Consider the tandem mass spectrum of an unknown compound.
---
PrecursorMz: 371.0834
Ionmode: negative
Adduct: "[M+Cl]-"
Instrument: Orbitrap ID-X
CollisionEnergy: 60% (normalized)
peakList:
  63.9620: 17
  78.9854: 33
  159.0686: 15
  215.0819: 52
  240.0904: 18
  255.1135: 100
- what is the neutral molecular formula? C16H20N2O4S
- Which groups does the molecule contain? amide, lactam, sulfone, benzene ring, pyrrolidine
- Structure, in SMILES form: CC1(C)C(=O)Nc2ccc(C(=O)N3CCC(S(C)(=O)=O)C3)cc21
- Putative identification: 5-(3-methanesulfonylpyrrolidine-1-carbonyl)-3,3-dimethyl-2,3-dihydro-1H-indol-2-one
